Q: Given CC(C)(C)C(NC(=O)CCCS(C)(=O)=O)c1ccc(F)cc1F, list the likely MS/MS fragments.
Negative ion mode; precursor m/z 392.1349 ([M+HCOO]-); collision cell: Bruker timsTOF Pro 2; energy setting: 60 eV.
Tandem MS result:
63.9624 144 O2S-
77.9783 120 CH2O2S-
78.9861 748 CH3O2S-
93.0019 999 C2H5O2S-
146.0262 30
190.0668 261
200.1088 53
CCS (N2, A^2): 187.3
